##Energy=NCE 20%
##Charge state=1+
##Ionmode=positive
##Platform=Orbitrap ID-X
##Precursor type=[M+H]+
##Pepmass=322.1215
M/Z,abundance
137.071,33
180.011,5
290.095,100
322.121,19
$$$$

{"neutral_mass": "321.1147", "formula": "C15H19N3O3S", "smiles": "COC(=O)c1c(NC(=O)c2c(C)nn(C)c2C)sc(C)c1C"}
